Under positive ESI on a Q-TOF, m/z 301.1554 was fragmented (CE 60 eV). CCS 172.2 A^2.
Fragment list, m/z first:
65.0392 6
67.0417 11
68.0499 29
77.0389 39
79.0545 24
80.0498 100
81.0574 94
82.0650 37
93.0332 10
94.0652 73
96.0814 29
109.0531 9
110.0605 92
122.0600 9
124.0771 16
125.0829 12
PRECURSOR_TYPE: [M+H]+
Neutral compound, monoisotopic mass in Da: 300.1474
Single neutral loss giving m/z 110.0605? C11H13NO2
Based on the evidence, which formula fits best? C17H20N2O3
Canonical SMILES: CC(C)c1cnc(COc2cccc(NC(=O)C3CC3)c2)o1
